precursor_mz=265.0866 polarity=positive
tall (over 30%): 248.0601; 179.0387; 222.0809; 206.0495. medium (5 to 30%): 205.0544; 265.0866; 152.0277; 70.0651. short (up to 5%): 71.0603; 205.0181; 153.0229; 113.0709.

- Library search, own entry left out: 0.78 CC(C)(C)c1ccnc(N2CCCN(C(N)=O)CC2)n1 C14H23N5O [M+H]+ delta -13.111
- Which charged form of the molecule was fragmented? [M+H]+
- Calculate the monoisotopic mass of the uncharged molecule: 264.0793
- Which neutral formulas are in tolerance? C10H12N6OS (0.0 ppm), C10H18ClN2O2P (-0.4 ppm), C15H14F2S (+3.4 ppm); 14 CHNOPSFCl formulas within 5 ppm
- State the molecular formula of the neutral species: C10H12N6OS
- Determine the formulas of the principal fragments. 248.0601 C10H10N5OS+, 222.0809 C9H12N5S+, 206.0495 C8H8N5S+, 205.0544 C9H9N4S+, 179.0387 C7H7N4S+
- What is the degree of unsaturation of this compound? 8
- Identify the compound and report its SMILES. NC(=O)N1CCN(c2ncnc3scnc23)CC1
- MS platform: Orbitrap ID-X
- Energy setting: NCE 30
